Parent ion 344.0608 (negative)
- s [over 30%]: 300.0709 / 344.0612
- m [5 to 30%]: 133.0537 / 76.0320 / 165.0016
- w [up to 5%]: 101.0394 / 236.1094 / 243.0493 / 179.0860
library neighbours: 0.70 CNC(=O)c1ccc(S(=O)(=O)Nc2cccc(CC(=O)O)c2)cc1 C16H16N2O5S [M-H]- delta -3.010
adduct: [M-H]-
neutral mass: 345.0671
formula: C17H15NO5S
precursor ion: C17H14NO5S-
fragments: 300.0709 C16H14NO3S-; 165.0016 C8H5O2S-; 133.0537 C8H7NO-; 101.0394 C8H5-; 76.0320 C6H4-
smiles: CN(C(=O)c1ccc(C(=O)O)cc1)C1CS(=O)(=O)c2ccccc21
instrument: Bruker timsTOF Pro 2
collision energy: stepped 20/40/60 eV
ccs: 189.6
